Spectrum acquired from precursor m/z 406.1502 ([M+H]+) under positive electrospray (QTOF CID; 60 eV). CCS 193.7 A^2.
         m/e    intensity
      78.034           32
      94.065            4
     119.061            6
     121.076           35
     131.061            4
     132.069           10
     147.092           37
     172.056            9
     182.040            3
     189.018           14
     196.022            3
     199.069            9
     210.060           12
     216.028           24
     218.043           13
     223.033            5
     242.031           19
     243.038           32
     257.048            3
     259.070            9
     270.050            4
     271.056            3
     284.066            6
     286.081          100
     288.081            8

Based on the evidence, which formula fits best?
C22H20FN5S
SMILES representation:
c1ccc(N2CCN(c3ncnc4sc(C)c(-c5ccc(F)cc5)c34)CC2)nc1
